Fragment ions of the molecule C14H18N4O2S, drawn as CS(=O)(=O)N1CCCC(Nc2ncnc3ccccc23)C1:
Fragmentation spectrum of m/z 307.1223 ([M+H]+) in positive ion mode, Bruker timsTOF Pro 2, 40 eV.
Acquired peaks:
above 30% of base peak: [84.0812; 146.0717; 162.0585]
5-30%: [83.0734; 108.0118; 129.0451; 158.0718; 159.0790; 307.1227]
below 5%: [82.0658; 130.0522]
